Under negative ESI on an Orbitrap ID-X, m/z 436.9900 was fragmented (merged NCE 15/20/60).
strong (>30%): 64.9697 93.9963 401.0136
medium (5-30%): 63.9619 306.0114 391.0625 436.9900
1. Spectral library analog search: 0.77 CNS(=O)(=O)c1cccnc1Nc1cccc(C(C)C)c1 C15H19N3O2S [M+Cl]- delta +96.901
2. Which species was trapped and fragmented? [M+Cl]-
3. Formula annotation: C16H16Cl2N2O4S
4. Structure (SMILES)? CNS(=O)(=O)c1cc(C(=O)N2CCc3c(Cl)cc(Cl)cc3C2)c(C)o1
